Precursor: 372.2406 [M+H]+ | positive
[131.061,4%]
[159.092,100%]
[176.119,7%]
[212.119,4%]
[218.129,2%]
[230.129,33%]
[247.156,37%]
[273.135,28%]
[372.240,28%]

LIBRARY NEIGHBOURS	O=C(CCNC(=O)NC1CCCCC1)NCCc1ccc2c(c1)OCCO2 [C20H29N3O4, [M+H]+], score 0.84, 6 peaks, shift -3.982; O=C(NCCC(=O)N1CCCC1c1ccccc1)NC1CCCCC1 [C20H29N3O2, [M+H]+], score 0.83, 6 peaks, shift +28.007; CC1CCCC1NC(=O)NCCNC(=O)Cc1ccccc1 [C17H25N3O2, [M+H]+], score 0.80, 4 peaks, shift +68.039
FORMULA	C20H29N5O2
SMILES	O=C(CCNC(=O)NC1CCCCC1)NCCCc1nc2ccccc2[nH]1
NAME	N-[3-(1H-1,3-benzodiazol-2-yl)propyl]-3-[(cyclohexylcarbamoyl)amino]propanamide
INSTRUMENT	Bruker timsTOF Pro 2
COLLISION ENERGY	stepped 20/40/60 eV
CCS	197.7
